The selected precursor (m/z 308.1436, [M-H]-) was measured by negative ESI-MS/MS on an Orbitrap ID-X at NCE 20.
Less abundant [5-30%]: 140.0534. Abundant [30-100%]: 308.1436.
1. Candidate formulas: C15H23N3O2S (-0.7 ppm), C13H17F2N7 (-1.5 ppm), C10H24ClN7S (+2.1 ppm), C8H23N9S2 (-2.9 ppm), C16H24NO3P (+4.8 ppm); 13 CHNOPSFCl formulas within 5 ppm
2. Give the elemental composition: C15H23N3O2S
3. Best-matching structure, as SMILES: CC(NC(=O)C1CCCC(=O)N1)c1nc(C(C)(C)C)cs1
4. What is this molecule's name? (2R)-N-[1-(4-tert-butyl-1,3-thiazol-2-yl)ethyl]-6-oxopiperidine-2-carboxamide
